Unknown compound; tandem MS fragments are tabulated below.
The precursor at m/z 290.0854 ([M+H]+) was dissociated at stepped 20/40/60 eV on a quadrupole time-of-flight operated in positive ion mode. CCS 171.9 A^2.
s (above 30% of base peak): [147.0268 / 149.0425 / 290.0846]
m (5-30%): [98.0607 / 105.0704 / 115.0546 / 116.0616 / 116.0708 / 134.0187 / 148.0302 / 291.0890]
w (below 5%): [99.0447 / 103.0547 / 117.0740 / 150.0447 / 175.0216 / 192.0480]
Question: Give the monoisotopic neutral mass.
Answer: 289.0773
Question: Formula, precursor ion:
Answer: C15H16NO3S+
Question: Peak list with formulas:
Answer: 149.0425 C9H9S+, 147.0268 C9H7S+, 116.0708 C5H10NO2+
Question: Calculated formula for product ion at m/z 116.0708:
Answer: C5H10NO2+
Question: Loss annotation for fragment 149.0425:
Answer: C6H7NO3
Question: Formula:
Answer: C15H15NO3S
Question: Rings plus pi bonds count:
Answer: 9
Question: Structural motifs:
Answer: carboxylic acid; amide; benzene ring; thiophene
Question: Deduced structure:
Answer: O=C(Cc1csc2ccccc12)NC1CC(C(=O)O)C1
